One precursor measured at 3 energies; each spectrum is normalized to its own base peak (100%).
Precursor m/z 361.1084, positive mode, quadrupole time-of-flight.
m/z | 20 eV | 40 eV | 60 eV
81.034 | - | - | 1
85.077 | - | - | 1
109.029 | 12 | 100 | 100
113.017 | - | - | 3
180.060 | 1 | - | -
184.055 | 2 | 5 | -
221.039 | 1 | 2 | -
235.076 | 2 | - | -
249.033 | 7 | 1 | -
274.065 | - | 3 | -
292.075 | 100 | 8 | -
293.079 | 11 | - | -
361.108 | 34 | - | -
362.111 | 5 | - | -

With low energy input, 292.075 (C13H14N3O3S+) is the prominent product ion; with high energy input, 109.029 (C6H5O2+) is.
Which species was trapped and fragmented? [M+H]+. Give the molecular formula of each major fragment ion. 292.075 C13H14N3O3S+; 109.029 C6H5O2+. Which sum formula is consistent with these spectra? C15H16N6O3S. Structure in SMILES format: n1(CCNC(=O)Cc2csc(NC(=O)c3ccoc3C)n2)ccnn1.
